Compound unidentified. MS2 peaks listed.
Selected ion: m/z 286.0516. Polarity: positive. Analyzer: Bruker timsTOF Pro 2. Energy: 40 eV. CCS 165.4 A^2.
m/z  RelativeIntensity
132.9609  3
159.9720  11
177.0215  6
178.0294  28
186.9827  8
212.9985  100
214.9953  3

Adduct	[M+H]+
Formula	C12H13Cl2N3O
Smiles	Clc1cc2[nH]c(C(C)NC(=O)CC)nc2cc1Cl
